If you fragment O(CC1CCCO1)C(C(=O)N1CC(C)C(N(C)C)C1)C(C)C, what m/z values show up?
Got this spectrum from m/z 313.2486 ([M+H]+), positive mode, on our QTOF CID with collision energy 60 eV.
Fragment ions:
113.071	1000 [C5H9N2O+]
112.112	171 [C7H14N+]
85.076	153 [C4H9N2+]
85.065	284 [C5H9O+]
84.081	339 [C5H10N+]
82.066	402 [C5H8N+]
71.073	135 [C4H9N+]
67.055	298 [C5H7+]
